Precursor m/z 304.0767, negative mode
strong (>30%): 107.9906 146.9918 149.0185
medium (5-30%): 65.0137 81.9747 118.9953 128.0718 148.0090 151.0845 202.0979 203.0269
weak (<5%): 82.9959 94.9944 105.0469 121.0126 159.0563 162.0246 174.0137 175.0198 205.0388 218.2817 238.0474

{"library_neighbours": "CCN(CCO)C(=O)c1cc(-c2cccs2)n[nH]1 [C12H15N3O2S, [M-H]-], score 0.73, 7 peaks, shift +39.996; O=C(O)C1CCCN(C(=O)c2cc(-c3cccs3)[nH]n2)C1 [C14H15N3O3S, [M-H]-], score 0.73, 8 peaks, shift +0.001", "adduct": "[M-H]-", "neutral_mass": "305.0834", "formula": "C14H15N3O3S", "precursor_ion": "C14H14N3O3S-", "rdbe": "9", "smiles": "O=C(O)C1CCN(C(=O)c2cc(-c3cccs3)[nH]n2)CC1", "instrument": "Bruker timsTOF Pro 2", "collision_energy": "60 eV", "ccs": "182.9"}
